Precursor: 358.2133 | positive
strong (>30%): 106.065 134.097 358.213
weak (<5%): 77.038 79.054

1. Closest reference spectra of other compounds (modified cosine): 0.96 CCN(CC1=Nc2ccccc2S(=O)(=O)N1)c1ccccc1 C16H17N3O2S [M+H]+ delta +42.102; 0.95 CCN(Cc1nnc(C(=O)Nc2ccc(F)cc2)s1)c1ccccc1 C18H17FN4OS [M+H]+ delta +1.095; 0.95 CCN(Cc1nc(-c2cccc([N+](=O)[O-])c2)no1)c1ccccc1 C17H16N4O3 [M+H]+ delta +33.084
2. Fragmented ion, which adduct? [M+H]+
3. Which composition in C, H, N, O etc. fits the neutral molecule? C20H27N3O3
4. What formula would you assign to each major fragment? 134.097 C9H12N+, 106.065 C7H8N+, 77.038 C6H5+
5. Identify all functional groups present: amide, imide, aniline nitrogen, benzene ring
6. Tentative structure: CCN(CC(=O)NC1CCC(N2C(=O)CCC2=O)CC1)c1ccccc1
7. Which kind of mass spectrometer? Bruker timsTOF Pro 2
8. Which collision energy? 20/40/60 eV combined
9. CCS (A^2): 191.8
